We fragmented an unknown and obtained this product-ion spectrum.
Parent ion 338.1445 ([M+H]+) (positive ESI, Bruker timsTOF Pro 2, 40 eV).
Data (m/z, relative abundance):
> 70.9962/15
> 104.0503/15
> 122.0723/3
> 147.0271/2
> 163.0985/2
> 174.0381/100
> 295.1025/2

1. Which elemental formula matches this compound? C18H19N5S
2. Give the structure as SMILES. c1ccc(-c2nc(CN3CCN(c4cnccn4)CC3)cs2)cc1
3. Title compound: 2-{4-[(2-phenyl-1,3-thiazol-4-yl)methyl]piperazin-1-yl}pyrazine
